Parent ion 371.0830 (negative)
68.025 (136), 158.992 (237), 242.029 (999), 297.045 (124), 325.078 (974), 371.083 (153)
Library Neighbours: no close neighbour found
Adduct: [M+HCOO]-
Formula: C13H15FN4O3S
Fragments: 325.078 C13H14FN4O3S-, 242.029 C10H9FNO3S-, 158.992 C6H4FO2S-, 68.025 C2H2N3-
Rdbe: 8
Groups: alcohol; sulfonamide; benzene ring; pyrrolidine; aryl fluoride
Smiles: O=S(=O)(c1ccc(F)cc1)N1CCC(O)(Cn2ccnn2)C1
Instrument: Bruker timsTOF Pro 2
Collision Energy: 20 eV
Ccs: 173.6
